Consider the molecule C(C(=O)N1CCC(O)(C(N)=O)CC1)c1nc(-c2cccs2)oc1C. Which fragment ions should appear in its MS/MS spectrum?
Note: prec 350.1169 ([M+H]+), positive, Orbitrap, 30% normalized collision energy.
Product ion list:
78.034 0.047 <C5H4N+> / 96.044 0.220 <C5H6NO+> / 96.081 0.127 <C6H10N+> / 105.045 0.063 <C6H5N2+> / 124.039 1.000 <C6H6NO2+> / 171.056 0.054 / 189.066 0.637 / 205.060 0.050 / 230.105 0.127 / 253.028 0.256 / 271.038 0.056
